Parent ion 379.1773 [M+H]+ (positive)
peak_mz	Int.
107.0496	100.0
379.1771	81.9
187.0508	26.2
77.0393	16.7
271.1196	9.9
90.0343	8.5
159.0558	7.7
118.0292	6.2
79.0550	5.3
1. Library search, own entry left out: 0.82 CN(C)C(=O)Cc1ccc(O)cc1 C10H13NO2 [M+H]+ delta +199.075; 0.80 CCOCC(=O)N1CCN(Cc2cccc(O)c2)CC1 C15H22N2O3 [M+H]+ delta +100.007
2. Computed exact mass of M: 378.1692
3. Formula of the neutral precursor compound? C21H22N4O3
4. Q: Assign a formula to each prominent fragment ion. 271.1196 C14H15N4O2+, 187.0508 C10H7N2O2+, 159.0558 C9H7N2O+, 118.0292 C7H4NO+, 107.0496 C7H7O+, 90.0343 C6H4N+, 79.0550 C6H7+, 77.0393 C6H5+
5. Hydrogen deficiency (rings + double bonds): 13
6. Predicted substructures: amide, phenol, tertiary amine, benzene ring, piperazine
7. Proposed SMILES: Cc1nnc(-c2cccc(C(=O)N3CCN(Cc4cccc(O)c4)CC3)c2)o1
8. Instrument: Bruker timsTOF Pro 2
9. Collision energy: 20/40/60 eV combined
10. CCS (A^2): 193.2
